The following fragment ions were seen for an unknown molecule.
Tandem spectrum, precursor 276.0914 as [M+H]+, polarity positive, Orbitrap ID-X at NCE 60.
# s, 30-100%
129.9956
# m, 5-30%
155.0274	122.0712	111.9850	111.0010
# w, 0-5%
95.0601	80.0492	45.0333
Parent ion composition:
C12H14N5OS+
Fragmentation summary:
122.0712 C6H8N3+; 111.9850 C4H2NOS+; 111.0010 C4H3N2S+
Peak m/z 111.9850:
C4H2NOS+
From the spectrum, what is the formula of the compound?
C12H13N5OS
Calc. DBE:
9
Molecular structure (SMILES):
O=C(c1cscn1)N1CCN(c2ncccn2)CC1
